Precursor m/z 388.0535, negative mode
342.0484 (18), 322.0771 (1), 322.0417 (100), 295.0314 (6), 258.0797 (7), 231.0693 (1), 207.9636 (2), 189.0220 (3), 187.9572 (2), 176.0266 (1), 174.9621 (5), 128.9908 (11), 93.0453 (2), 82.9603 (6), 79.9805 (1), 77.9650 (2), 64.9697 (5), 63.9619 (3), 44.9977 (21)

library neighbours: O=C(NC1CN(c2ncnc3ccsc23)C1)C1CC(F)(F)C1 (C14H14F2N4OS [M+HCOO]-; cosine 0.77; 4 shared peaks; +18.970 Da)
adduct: [M+HCOO]-
neutral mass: 343.0558
formula: C14H15ClFN3O2S
fragments: 342.0484 C14H14ClFN3O2S-, 322.0417 C14H13ClN3O2S-, 128.9908 C6H3ClF-
neutral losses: CH2O2 (formic acid from the adduct) to 342.0484
smiles: O=S(=O)(c1cc(Cl)ccc1F)N1CCCC(c2ncc[nH]2)C1
instrument: Orbitrap ID-X
collision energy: NCE 15/20/60 merged
